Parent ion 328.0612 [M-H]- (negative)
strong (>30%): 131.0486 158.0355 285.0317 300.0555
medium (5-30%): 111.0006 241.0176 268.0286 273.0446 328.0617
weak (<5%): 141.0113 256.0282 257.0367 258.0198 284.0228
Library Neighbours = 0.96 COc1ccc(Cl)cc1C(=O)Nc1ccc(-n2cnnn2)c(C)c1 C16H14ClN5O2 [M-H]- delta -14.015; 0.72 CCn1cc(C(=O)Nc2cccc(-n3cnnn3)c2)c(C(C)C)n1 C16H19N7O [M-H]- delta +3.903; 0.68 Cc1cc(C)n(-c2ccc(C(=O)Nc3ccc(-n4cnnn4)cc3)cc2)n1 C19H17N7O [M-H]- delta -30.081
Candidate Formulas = C12H21ClFNO2S2 (-0.5 ppm), C15H12ClN5O2 (+1.6 ppm), C18H10F3NO2 (+6.4 ppm), C8H16F5N3OS2 (+9.1 ppm); 82 CHNOPSFCl formulas within 10 ppm
Formula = C15H12ClN5O2
Precursor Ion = C15H11ClN5O2-
Fragments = 111.0006 C6H4Cl-
Smiles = COc1ccc(Cl)cc1C(=O)Nc1ccc(-n2cnnn2)cc1
Instrument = Bruker timsTOF Pro 2
Collision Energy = 20 eV
Ccs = 178.1
